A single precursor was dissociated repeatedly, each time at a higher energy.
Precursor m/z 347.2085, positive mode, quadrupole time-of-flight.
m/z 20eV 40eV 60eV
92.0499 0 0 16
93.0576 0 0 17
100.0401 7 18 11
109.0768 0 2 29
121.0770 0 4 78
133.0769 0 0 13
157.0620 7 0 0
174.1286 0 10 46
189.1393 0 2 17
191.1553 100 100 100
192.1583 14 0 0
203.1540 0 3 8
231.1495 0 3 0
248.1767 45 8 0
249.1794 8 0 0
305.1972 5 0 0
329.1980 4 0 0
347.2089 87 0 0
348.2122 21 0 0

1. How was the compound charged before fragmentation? [M+H]+
2. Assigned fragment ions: 248.1767 C14H22N3O+; 191.1553 C12H19N2+; 189.1393 C12H17N2+; 174.1286 C12H16N+; 133.0769 C8H9N2+; 121.0770 C7H9N2+; 100.0401 C4H6NO2+; 93.0576 C6H7N+
3. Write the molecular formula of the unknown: C18H26N4O3
4. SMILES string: CC(=O)NCC(=O)NCC(=O)Nc1cccc(N2CCCCCC2)c1
5. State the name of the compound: N-({[3-(azepan-1-yl)phenyl]carbamoyl}methyl)-2-acetamidoacetamide
